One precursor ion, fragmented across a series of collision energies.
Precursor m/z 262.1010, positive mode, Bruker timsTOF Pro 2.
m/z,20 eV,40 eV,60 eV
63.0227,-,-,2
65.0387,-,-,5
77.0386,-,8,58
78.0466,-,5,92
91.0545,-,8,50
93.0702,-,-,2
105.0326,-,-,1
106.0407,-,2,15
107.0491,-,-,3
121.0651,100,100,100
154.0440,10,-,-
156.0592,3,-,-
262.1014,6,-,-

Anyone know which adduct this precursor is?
[M+H]+
MS2 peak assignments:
121.0651 C8H9O+, 106.0407 C5H4N3+, 91.0545 C7H7+, 78.0466 C6H6+, 77.0386 C6H5+
State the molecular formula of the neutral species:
C13H15N3OS
Structure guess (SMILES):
COc1ccc(CSc2nnc(C3CC3)[nH]2)cc1
